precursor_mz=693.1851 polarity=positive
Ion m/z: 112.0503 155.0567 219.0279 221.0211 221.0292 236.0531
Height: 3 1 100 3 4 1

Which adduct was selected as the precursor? [2M+H]+. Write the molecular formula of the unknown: C16H15FN4O2S. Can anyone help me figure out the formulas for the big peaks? 219.0279 C12H8FOS+; 112.0503 C4H6N3O+. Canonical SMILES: Cc1sc(C(=O)NCCc2n[nH]c(=O)[nH]2)cc1-c1ccc(F)cc1. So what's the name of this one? 4-(4-fluorophenyl)-5-methyl-N-[2-(5-oxo-4,5-dihydro-1H-1,2,4-triazol-3-yl)ethyl]thiophene-2-carboxamide. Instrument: Bruker timsTOF Pro 2. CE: 60 eV. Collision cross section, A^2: 247.7.
